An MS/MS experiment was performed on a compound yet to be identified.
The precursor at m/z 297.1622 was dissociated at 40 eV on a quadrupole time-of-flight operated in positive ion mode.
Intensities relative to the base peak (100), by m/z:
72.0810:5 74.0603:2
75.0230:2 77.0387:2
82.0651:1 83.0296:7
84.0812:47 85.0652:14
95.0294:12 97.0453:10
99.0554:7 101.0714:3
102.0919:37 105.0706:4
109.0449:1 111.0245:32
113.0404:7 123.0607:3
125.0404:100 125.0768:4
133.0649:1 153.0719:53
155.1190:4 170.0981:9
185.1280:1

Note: [M+H]+ assumed; M = 297.1622 - 1.0073 = 296.1549 Da.
Accurate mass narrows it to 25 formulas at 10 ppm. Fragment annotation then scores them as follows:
C8H21FN8OS +2.1 ppm, 43%
C15H21FN2O3 +4.4 ppm, 100%
C10H19F3N6O -7.8 ppm, 43%
C20H21FO -9.2 ppm, 69%
C8H18F2N8O2 +9.6 ppm, 58%
m/z 84.0812 fits C15H21FN2O3 (as C5H10N+) and rules out C20H21FO.
Top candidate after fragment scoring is C15H21FN2O3 at +4.4 ppm with RDBE 6.
Peak-by-peak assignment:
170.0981 C9H13FNO+, loss of C6H9NO2
153.0719 C9H10FO+, loss of C6H12N2O2
125.0404 C7H6FO+, loss of C8H16N2O2
111.0245 C6H4FO+, loss of C9H18N2O2
102.0919 C5H12NO+, loss of C10H10FNO2
97.0453 C6H6F+, loss of C9H16N2O3
95.0294 C6H4F+, loss of C9H18N2O3
85.0652 C5H9O+, loss of C10H13FN2O2
84.0812 C5H10N+, loss of C10H12FNO3
Substructures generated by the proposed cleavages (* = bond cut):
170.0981 *NC(C)COc1ccc(F)cc1
153.0719 *C(C)COc1ccc(F)cc1
125.0404 *COc1ccc(F)cc1
111.0245 *Oc1ccc(F)cc1
Correct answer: CC(COc1ccc(F)cc1)NC(=O)NC1CCOC1C with formula C15H21FN2O3
